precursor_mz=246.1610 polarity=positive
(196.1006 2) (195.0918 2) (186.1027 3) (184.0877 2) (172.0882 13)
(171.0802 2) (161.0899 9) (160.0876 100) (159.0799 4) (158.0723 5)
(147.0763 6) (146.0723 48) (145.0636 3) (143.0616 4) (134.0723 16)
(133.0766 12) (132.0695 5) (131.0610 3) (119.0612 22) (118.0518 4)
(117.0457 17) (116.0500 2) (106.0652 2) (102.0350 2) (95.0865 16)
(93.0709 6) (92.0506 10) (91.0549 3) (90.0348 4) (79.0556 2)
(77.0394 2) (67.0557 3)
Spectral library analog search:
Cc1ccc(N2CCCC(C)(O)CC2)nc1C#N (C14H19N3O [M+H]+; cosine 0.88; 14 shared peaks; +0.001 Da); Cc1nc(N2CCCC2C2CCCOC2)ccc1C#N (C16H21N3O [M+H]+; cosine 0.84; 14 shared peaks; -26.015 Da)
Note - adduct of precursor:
[M+H]+
Q: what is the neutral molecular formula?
C14H19N3O
Structural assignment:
Cc1ccnc(N2CCCC(C)(O)CC2)c1C#N
Which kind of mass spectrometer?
Bruker timsTOF Pro 2
CE:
40 eV
CCS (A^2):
155.3
